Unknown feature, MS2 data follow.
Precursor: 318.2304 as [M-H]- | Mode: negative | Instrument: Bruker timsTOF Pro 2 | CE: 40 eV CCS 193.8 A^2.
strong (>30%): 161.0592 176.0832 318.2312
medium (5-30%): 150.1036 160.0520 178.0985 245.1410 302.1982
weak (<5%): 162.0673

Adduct [M-H]- -> M = 318.2304 + 1.0073 = 319.2377 Da
With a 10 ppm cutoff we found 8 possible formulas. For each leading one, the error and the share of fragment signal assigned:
C17H29N5O +1.5 ppm, 100%
C14H30FN5O2 -2.1 ppm, 5%
C17H37NS2 +2.9 ppm, 10%
C15H34N3O2P -3.7 ppm, 5%
C16H33NO5 +5.6 ppm, 10%
Second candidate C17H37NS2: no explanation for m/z 176.0832. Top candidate C17H29N5O: C9H10N3O-.
Preferred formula C17H29N5O -- +1.5 ppm, RDBE 6, strongest fragment support.
Consistent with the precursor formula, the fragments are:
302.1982 C16H24N5O-, loss of CH4
245.1410 C13H17N4O-, loss of diethylamine (C4H11N)
178.0985 C9H12N3O-, loss of C8H16N2
176.0832 C9H10N3O-, loss of C8H18N2
161.0592 C8H7N3O-, loss of C9H21N2
160.0520 C8H6N3O-, loss of C9H22N2
150.1036 C8H12N3-, loss of C9H16N2O
Conclusion: N-(2-tert-butylpyrimidin-5-yl)-3-(diethylamino)pyrrolidine-1-carboxamide, C17H29N5O, CCN(CC)C1CCN(C(=O)Nc2cnc(C(C)(C)C)nc2)C1.
